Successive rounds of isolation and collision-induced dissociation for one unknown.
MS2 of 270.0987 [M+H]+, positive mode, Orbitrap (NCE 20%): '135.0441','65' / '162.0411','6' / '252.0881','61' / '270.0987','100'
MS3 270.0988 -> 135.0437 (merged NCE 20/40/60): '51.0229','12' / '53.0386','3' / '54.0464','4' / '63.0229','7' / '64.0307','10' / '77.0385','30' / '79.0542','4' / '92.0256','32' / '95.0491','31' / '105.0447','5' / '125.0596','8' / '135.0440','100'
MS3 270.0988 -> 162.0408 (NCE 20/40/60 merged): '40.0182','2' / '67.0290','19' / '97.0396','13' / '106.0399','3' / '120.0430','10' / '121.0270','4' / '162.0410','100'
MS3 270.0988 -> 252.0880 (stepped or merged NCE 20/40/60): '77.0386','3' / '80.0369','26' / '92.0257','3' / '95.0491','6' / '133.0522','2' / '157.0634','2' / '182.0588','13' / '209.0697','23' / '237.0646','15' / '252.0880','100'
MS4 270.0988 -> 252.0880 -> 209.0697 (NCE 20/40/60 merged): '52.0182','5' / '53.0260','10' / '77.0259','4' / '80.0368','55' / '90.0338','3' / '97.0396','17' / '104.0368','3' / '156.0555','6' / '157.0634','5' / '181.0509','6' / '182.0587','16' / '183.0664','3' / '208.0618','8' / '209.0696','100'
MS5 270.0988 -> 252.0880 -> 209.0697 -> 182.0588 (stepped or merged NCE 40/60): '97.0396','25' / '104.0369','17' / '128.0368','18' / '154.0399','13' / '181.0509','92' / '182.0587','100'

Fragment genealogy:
C13H12N5O2+ -(C5H5N5)-> C8H7O2+
C13H12N5O2+ -(C7H8O)-> C6H4N5O+
C13H12N5O2+ -(H2O)-> C13H10N5O+ -(C2H3O)-> C11H7N5+ -(CHN)-> C10H6N4+
Molecular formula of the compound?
C13H11N5O2
Can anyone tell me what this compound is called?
4-methoxy-N-{[1,2,4]triazolo[1,5-a]pyrimidin-2-yl}benzamide
Molecular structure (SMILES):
COc1ccc(C(=O)Nc2nc3ncccn3n2)cc1
